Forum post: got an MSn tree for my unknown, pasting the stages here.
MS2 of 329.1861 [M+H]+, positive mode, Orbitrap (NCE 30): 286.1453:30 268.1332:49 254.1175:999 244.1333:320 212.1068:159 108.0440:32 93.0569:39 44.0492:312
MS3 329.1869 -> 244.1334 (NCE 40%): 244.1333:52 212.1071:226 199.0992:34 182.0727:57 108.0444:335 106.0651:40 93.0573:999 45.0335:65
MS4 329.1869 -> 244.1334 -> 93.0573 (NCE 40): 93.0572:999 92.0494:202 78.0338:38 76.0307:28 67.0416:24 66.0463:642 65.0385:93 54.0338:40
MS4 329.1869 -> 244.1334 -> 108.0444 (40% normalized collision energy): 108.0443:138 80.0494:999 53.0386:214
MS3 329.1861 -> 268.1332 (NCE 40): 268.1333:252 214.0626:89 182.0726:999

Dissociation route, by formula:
C19H25N2O3+ -(C4H7NO)-> C15H18NO2+ -(C9H11O2)-> C6H7N+
C19H25N2O3+ -(C4H7NO)-> C15H18NO2+ -(C9H12O)-> C6H6NO+
C19H25N2O3+ -(C2H7NO)-> C17H18NO2+
Q: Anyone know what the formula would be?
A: C19H24N2O3
Q: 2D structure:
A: COCCc1ccc(Oc2ccc(NC(=O)CC(C)N)cc2)cc1
